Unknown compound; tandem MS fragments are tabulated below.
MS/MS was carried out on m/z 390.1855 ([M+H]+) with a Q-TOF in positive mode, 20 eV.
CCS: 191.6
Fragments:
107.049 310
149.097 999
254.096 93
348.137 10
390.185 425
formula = C20H27N3O3S
smiles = CC(C)Oc1ccccc1CNc1ncccc1S(=O)(=O)N1CCCCC1
name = 3-(piperidine-1-sulfonyl)-N-{[2-(propan-2-yloxy)phenyl]methyl}pyridin-2-amine
